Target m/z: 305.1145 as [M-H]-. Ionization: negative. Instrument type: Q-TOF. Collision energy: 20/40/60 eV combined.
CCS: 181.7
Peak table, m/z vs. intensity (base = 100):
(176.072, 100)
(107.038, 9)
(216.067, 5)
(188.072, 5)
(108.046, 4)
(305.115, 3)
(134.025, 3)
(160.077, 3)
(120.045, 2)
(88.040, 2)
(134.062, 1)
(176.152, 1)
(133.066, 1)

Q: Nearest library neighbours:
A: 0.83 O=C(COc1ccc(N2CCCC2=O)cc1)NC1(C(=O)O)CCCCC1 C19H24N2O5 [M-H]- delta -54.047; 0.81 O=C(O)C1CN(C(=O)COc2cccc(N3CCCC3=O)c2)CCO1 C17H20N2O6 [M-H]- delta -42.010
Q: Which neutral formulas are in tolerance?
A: C11H14F4N6 (+0.6 ppm), C15H18N2O5 (+0.7 ppm), C18H23ClS (+2.9 ppm), C9H19N6O4P (+4.0 ppm); 39 CHNOPSFCl formulas within 10 ppm
Q: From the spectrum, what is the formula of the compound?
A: C15H18N2O5
Q: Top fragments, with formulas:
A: 216.067 C12H10NO3-, 188.072 C11H10NO2-, 176.072 C10H10NO2-, 108.046 C6H6NO-, 107.038 C6H5NO-
Q: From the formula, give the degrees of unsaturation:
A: 8
Q: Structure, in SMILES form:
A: CN(CC(=O)O)C(=O)COc1ccc(N2CCCC2=O)cc1
